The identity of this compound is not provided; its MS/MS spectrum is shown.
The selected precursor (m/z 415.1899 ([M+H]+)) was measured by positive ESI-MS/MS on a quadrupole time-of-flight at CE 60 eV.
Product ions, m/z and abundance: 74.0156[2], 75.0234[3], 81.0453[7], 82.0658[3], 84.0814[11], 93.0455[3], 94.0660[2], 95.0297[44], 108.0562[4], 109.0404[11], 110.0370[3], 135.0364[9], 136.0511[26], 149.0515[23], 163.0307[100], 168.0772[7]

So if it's [M+H]+, the molecule itself is 415.1899 - 1.0073 = 414.1826 Da.
Formula: C20H23FN6O3, +2.6 ppm, RDBE 12 (one of 121 candidates at 10 ppm).
Main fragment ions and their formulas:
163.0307 C8H4FN2O+, loss of C12H20N4O2
149.0515 C8H6FN2+, loss of C12H18N4O3
136.0511 C6H6N3O+, loss of C14H18FN3O2
95.0297 C6H4F+, loss of C14H20N6O3
84.0814 C5H10N+, loss of C15H14FN5O3; tetrahydropyridinium (piperidine type)
The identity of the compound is C1(c2nc(-c3cccc(F)c3)no2)CCCN(C(=O)Nc2cnn(CCOC)c2)C1, formula C20H23FN6O3.
